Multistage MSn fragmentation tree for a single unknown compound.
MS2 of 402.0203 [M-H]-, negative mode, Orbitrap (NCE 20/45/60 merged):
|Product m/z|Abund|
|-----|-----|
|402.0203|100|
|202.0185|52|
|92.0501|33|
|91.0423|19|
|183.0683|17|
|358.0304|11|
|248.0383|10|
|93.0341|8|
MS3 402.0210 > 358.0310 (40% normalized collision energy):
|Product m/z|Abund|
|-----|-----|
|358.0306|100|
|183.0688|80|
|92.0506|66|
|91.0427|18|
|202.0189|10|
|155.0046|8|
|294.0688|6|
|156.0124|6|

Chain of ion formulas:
C19H13ClNO5S- -(CO2)-> C18H13ClNO3S-
1. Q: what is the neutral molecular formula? C19H14ClNO5S
2. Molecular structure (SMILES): O=C(O)c1cccc(NS(=O)(=O)c2ccc(Oc3ccccc3Cl)cc2)c1
